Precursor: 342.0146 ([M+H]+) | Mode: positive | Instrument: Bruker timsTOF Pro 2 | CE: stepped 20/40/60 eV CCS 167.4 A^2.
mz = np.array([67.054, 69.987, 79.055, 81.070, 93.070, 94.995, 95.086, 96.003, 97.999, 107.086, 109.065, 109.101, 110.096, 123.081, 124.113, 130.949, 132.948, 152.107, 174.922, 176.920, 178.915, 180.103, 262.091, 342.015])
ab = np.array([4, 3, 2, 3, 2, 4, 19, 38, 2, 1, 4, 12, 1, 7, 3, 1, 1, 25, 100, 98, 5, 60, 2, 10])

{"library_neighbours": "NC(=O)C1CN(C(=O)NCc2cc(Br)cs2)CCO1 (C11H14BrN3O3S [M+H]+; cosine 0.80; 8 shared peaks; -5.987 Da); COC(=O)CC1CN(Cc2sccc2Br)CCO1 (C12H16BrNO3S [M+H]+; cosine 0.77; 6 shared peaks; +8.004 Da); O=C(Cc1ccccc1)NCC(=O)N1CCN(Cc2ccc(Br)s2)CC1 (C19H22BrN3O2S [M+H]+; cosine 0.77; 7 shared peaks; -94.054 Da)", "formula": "C14H16BrNO2S", "fragments": "180.103 C10H14NO2+, 174.922 C5H4BrS+, 152.107 C9H14NO+, 123.081 C8H11O+, 109.101 C8H13+, 109.065 C7H9O+, 96.003 C5H4S+, 95.086 C7H11+", "smiles": "O=C1CC2(CCCCC2)C(=O)N1Cc1csc(Br)c1"}
